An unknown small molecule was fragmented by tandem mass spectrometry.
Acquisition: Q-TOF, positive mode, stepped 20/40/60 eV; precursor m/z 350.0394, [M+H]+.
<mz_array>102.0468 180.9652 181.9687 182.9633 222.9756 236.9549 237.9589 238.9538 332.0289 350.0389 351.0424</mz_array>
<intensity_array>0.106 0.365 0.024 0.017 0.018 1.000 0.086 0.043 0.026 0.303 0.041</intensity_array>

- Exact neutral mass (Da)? 349.0314
- m/z 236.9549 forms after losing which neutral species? C6H11NO
- What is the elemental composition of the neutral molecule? C16H16BrNO3
- Structure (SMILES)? Cc1cc(Br)c2oc(C(=O)N3CC(O)(C4CC4)C3)cc2c1
